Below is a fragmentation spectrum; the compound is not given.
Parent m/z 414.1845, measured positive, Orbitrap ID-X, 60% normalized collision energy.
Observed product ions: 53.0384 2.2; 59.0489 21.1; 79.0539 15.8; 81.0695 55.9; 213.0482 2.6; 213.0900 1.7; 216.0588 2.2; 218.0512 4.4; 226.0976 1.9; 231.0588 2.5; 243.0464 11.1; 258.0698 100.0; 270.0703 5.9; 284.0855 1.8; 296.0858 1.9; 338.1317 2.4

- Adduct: [M+H]+
- Monoisotopic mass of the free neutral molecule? 413.1773
- Precursor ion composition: C22H28N3O3S+
- Which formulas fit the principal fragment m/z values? 258.0698 C13H12N3OS+, 81.0695 C6H9+, 59.0489 C3H7O+
- What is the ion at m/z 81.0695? C6H9+
- Loss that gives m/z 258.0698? C9H16O2
- Provide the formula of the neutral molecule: C22H27N3O3S
- Anyone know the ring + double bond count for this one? 11
- Structural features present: methoxy; aniline nitrogen; benzene ring; pyridine; thiazole
- Identified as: CD38 inhibitor 1
- Any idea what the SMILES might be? COCCOC1CCC(Nc2cc(=O)n(C)c3ccc(-c4cncs4)cc23)CC1
